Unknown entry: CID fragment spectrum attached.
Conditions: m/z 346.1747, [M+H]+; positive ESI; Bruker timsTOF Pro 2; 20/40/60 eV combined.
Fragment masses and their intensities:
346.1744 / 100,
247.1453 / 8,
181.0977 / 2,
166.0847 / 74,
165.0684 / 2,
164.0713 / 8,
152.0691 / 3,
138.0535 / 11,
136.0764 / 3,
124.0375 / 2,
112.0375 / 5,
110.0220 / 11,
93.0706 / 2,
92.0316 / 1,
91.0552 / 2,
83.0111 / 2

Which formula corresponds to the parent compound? C16H22F3N3O2
Best-matching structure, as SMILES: CC(C)c1cc(C(=O)NC2CCCN(CC(F)(F)F)C2)cc(O)n1
